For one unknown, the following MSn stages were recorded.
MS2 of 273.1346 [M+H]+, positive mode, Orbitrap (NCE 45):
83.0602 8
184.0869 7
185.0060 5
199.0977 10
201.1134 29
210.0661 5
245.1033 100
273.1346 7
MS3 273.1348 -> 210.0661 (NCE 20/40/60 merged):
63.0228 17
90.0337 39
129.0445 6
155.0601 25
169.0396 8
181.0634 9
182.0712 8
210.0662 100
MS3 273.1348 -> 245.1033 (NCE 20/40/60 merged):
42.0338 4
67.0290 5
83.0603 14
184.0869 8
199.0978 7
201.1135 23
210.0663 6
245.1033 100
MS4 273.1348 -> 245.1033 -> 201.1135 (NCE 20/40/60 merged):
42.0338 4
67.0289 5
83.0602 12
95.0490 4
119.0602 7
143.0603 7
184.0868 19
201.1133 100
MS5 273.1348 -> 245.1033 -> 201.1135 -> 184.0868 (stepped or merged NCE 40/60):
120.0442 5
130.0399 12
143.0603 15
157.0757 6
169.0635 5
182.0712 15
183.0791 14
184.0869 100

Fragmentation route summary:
C14H17N4O2+ -(C2H9NO)-> C12H8N3O+
C14H17N4O2+ -(C2H4)-> C12H13N4O2+ -(CO2)-> C11H13N4+ -(H3N)-> C11H10N3+
FORMULA: C14H16N4O2
SMILES: CCOC(=O)c1ccc(Nc2nc(C)cc(N)n2)cc1
